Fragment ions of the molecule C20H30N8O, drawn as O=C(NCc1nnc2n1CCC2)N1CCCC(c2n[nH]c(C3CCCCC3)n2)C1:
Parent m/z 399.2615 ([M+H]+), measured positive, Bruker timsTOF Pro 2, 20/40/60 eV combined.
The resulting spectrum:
122.072|269 [C6H8N3+];165.078|471 [C7H9N4O+];166.135|25 [C9H16N3+];204.150|31 [C12H18N3+];206.166|94 [C12H20N3+];218.166|23 [C13H20N3+];233.177|49 [C13H21N4+];235.192|1000 [C13H23N4+];399.262|127 [C20H31N8O+]
